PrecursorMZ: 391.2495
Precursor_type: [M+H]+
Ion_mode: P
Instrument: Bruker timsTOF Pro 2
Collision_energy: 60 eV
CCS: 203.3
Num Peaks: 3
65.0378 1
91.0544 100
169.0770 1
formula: C24H30N4O
diagnostic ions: 91.0544 = benzyl/tropylium
groups: primary amine, secondary amine, benzene ring, pyrazole
name: rac-(2R,4R)-2-(aminomethyl)-N-{[1-benzyl-3-(4-methylphenyl)-1H-pyrazol-4-yl]methyl}oxan-4-amine
smiles: Cc1ccc(-c2nn(Cc3ccccc3)cc2CNC2CCOC(CN)C2)cc1
